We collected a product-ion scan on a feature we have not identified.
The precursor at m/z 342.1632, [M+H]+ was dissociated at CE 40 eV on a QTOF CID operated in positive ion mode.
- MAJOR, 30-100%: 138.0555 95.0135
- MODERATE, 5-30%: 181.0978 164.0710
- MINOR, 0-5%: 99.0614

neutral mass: 341.1551
formula: C16H21F2N3O3
groups: amide; urea; piperazine; furan
smiles: N1(C(=O)NC2CCC(F)(F)CC2)CCN(C(=O)c2ccco2)CC1
